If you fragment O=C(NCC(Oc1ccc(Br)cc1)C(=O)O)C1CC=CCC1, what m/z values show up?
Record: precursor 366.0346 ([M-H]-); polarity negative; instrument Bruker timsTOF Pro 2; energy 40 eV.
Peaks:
194.0828;16 (C10H12NO3-), 170.9452;100 (C6H4BrO-), 150.0924;27 (C9H12NO-), 125.0606;4 (C7H9O2-), 124.0762;6 (C7H10NO-), 78.9198;18 (Br-)
